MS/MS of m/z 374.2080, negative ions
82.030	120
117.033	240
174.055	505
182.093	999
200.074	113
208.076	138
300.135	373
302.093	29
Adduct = [M-H]-
Neutral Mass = 375.2158
Formula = C20H29N3O4
Precursor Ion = C20H28N3O4-
Fragments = 300.135 C16H18N3O3-, 200.074 C12H10NO2-, 182.093 C8H12N3O2-, 174.055 C10H8NO2-, 117.033 C8H5O-, 82.030 C4H4NO-
Rdbe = 8
Smiles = CC(C)COC(=O)N1CCCN(C(=O)CNC(=O)Cc2ccccc2)CC1
Instrument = Bruker timsTOF Pro 2
Collision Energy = stepped 20/40/60 eV
Ccs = 194.0
